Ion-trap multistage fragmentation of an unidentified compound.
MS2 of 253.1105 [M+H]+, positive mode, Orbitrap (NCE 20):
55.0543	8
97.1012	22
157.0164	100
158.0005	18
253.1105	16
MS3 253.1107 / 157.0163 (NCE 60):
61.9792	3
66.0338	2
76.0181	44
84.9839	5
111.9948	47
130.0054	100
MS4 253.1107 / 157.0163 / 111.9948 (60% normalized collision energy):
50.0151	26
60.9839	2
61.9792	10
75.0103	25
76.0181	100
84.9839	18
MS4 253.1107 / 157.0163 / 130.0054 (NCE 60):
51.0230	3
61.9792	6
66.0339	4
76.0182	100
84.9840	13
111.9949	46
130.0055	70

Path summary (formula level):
C13H18ClN2O+, minus C7H12 gives C6H6ClN2O+, minus CH3NO gives C5H3ClN+
C13H18ClN2O+, minus C7H12 gives C6H6ClN2O+, minus CHN gives C5H5ClNO+
{"formula": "C13H17ClN2O", "smiles": "CC(NC(=O)c1ncccc1Cl)C1CCCC1"}
